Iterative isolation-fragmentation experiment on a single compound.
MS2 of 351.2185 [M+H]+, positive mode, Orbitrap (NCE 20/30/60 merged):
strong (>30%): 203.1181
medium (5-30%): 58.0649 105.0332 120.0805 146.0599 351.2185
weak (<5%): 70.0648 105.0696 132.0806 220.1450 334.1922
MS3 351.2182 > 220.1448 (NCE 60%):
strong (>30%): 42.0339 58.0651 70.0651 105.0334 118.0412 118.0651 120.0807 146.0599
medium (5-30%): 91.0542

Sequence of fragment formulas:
C21H27N4O+ -(C9H9N)-> C12H18N3O+
{"formula": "C21H26N4O", "smiles": "CN1CCN(c2ccc(C(=O)Nc3ccc(C4CC4N)cc3)cc2)CC1"}
